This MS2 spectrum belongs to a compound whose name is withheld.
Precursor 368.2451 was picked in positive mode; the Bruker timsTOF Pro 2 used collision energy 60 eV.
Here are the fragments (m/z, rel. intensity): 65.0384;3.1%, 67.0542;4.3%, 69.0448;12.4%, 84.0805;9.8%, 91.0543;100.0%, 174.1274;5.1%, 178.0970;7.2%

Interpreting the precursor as [M+H]+ gives M = 368.2451 - 1.0073, i.e. 367.2378 Da.
The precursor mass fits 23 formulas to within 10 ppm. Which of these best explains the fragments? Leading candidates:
C18H30FN5O2 -1.4 ppm, 100%
C21H29N5O +1.7 ppm, 100%
C19H34N3O2P -2.8 ppm, 100%
Tied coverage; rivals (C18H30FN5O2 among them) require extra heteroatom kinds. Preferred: C21H29N5O, +1.7 ppm, RDBE 10.
Product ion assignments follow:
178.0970 C9H12N3O+, loss of C12H18N2
174.1274 C12H16N+, loss of C9H14N4O
91.0543 C7H7+, loss of C14H23N5O; benzyl/tropylium
84.0805 C5H10N+, loss of C16H20N4O; tetrahydropyridinium (piperidine type)
69.0448 C3H5N2+, loss of C18H25N3O
67.0542 C5H7+, loss of C16H23N5O
65.0384 C5H5+, loss of C16H25N5O
Fragments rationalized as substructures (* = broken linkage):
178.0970 *C(=O)NC1CCCC1n1ccnc1
174.1274 *C1CCCN(Cc2ccccc2)C1
91.0543 *Cc1ccccc1
69.0448 *n1ccnc1
Hence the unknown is O=C(NC1CCCN(Cc2ccccc2)C1)NC1CCCC1n1ccnc1, corresponding to C21H29N5O.
